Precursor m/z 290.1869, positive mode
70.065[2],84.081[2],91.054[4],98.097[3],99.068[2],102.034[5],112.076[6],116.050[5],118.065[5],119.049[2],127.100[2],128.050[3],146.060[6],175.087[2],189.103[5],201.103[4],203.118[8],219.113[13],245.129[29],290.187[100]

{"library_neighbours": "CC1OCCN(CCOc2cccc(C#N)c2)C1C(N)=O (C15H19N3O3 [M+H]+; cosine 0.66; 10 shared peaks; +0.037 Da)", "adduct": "[M+H]+", "neutral_mass": "289.1790", "candidate_formulas": "C13H24FN3O3 (-1.9 ppm), C16H23N3O2 (+2.1 ppm), C15H28ClNO2 (-4.3 ppm); 9 CHNOPSFCl formulas within 10 ppm", "formula": "C16H23N3O2", "fragments": "245.129 C14H17N2O2+, 219.113 C12H15N2O2+, 203.118 C12H15N2O+", "rdbe": "7", "smiles": "CN(C)CC1CN(CCOc2ccc(C#N)cc2)CCO1", "instrument": "Bruker timsTOF Pro 2", "collision_energy": "stepped 20/40/60 eV", "ccs": "165.9"}
